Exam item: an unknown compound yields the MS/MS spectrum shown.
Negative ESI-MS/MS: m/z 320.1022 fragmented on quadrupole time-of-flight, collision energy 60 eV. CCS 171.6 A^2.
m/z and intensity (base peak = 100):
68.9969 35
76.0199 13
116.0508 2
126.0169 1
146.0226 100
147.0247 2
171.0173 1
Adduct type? [M-H]-. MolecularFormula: C16H14F3N3O. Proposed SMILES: NC1c2ccccc2CC1NC(=O)c1ccc(C(F)(F)F)nc1.
